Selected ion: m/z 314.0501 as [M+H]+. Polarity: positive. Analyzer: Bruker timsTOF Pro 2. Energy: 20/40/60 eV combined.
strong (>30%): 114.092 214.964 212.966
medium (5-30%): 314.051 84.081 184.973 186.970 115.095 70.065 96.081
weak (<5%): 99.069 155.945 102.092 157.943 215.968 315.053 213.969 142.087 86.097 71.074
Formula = C12H16BrN3O2
Groups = amide, tertiary amine, pyridine, morpholine, aryl bromide
Smiles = CC1CN(CC(=O)Nc2ccc(Br)cn2)CCO1
